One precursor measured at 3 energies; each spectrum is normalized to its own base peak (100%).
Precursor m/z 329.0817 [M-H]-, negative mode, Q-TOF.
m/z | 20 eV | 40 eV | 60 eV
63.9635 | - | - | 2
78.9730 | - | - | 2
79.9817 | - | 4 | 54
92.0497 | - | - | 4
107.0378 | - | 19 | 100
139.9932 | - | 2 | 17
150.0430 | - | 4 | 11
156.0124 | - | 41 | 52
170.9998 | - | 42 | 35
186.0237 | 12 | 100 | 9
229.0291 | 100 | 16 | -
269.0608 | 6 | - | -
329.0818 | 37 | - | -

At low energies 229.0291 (C8H9N2O4S-) dominates the spectrum; 107.0378 (C6H5NO-) does so at high energies.
formula: C13H18N2O6S
smiles: COc1ccc(S(=O)(=O)NC(C)(C)CC(=O)O)cc1C(N)=O
name: 3-(3-carbamoyl-4-methoxybenzenesulfonamido)-3-methylbutanoic acid
